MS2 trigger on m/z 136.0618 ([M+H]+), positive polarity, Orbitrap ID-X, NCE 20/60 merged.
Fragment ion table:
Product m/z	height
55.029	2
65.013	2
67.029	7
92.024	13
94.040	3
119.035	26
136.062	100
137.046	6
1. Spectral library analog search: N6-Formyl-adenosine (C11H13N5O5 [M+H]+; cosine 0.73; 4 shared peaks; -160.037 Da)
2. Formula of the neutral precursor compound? C5H5N5
3. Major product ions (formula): 119.035 C5H3N4+
4. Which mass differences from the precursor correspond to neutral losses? H3N (ammonia) to 119.035
5. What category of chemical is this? Imidazopyrimidines / Purines and purine derivatives
6. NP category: Alkaloids > Pseudoalkaloids
7. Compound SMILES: Nc1ncnc2nc[nH]c12
8. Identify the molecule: adenine
